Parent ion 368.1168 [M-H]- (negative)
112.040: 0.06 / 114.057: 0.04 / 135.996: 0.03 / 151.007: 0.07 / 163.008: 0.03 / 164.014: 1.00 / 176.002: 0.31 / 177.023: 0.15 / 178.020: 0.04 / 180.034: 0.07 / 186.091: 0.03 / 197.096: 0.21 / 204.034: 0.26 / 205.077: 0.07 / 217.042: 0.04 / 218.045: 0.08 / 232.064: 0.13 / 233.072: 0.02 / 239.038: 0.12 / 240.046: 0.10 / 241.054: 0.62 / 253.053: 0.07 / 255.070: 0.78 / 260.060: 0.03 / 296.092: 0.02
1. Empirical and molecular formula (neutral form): C20H20ClN3O2
2. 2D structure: C(c1nc2cc(Cl)ccc2n1Cc1ccccc1)N1CCCC1C(=O)O
3. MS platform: Bruker timsTOF Pro 2
4. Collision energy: 40 eV
5. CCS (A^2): 200.3
